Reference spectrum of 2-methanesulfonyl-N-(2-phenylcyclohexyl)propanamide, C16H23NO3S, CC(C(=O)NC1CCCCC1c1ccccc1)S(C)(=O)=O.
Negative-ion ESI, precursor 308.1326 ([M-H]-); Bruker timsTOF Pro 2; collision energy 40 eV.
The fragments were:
30-100%:
78.986 [CH3O2S-] 107.018 [C3H7O2S-]
5-30%:
63.963 [O2S-] 91.994 [C2H4O2S-]
Ion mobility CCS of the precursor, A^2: 171.3
